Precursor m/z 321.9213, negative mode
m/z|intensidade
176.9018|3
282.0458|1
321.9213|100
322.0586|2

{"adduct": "[M-H]-", "neutral_mass": "322.9285", "formula": "C9H10BrNO3S2", "precursor_ion": "C9H9BrNO3S2-", "rdbe": "5", "smiles": "CC1(C(=O)NS(=O)(=O)c2cc(Br)cs2)CC1", "instrument": "Orbitrap ID-X", "collision_energy": "NCE 20%"}
